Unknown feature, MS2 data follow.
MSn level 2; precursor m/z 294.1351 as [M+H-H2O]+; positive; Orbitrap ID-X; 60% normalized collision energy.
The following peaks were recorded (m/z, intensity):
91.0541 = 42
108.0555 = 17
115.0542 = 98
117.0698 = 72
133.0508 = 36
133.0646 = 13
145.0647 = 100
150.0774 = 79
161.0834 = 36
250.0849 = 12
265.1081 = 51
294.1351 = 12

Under [M+H-H2O]+, neutral M equals 294.1351 + 17.0033 = 311.1384 Da.
Tolerance 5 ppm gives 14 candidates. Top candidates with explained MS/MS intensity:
C8H19ClFN9O -0.4 ppm, 59%
C16H17N5O2 +0.5 ppm, 100%
C13H18FN5O3 -3.1 ppm, 89%
C14H22N3O3P -4.8 ppm, 68%
C15H21NO6 +4.8 ppm, 65%
Record: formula C16H17N5O2; mass accuracy +0.5 ppm; RDBE 11; chosen by fragment support.
How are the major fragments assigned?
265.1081 C15H13N4O+, loss of CH3N
161.0834 C10H11NO+, loss of C6H5N4
150.0774 C6H8N5+, loss of C10H8O
145.0647 C10H9O+, loss of C6H7N5
117.0698 C9H9+, loss of C7H7N5O
115.0542 C9H7+, loss of C7H9N5O
91.0541 C7H7+, loss of C9H9N5O; benzyl/tropylium
Structural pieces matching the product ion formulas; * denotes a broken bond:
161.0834 *NCC(*)c1ccc2c(c1)CCO2
150.0774 *Nc1ncnc2c1ncn2C
145.0647 *CC(*)c1ccc2c(c1)CCO2
What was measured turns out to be Cn1cnc2c(NCC(O)c3ccc4c(c3)CCO4)ncnc21, i.e. C16H17N5O2.
